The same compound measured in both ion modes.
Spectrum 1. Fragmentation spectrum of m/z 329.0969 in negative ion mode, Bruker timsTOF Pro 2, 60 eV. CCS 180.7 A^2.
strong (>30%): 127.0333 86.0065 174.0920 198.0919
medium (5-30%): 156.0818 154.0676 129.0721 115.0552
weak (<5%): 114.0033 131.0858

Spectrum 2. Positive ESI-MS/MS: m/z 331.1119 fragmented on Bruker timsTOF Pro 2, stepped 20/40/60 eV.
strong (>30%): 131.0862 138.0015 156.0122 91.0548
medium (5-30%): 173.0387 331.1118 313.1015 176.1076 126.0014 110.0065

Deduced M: 330.1042 from 329.0969 as [M-H]-; 330.1046 from 331.1119 as [M+H]+.
FORMULA	C17H18N2O3S
FRAGMENTS	from the [M+H]+ precursor, 313.1015 C17H17N2O2S+, 156.0122 C6H6NO2S+, 138.0015 C6H4NOS+, 131.0862 C10H11+, 91.0548 C7H7+
SMILES	O=C(O)c1csc(CCNC(=O)C2CCc3ccccc3C2)n1
